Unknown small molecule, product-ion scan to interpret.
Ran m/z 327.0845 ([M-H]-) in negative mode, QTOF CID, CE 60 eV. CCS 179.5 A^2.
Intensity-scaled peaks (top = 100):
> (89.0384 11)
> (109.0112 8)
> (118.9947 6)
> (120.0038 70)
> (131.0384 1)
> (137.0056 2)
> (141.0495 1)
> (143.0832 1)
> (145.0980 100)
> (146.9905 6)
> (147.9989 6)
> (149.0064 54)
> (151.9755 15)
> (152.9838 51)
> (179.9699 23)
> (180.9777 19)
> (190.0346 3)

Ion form [M-H]-; neutral M computed as 327.0845 + 1.0073 = 328.0918.
Candidates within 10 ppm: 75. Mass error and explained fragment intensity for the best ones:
C14H20N2O3S2 +0.7 ppm, 94%
C10H16F3N4O3P +1.7 ppm, 74%
C8H21N6O2PS2 +3.9 ppm, 73%
Chosen: C14H20N2O3S2. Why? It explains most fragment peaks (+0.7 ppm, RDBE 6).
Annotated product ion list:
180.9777 C8H5OS2-, loss of C6H14N2O2
179.9699 C8H4OS2-, loss of C6H15N2O2
152.9838 C7H5S2-, loss of C7H14N2O3
151.9755 C7H4S2-, loss of C7H15N2O3
149.0064 C8H5OS-, loss of C6H14N2O2S
145.0980 C6H13N2O2-, loss of C8H6OS2
120.0038 C7H4S-, loss of C7H15N2O3S
The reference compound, CN(C)CCN(CC(=O)O)C(=O)C1SCCc2sccc21, has the formula C14H20N2O3S2.
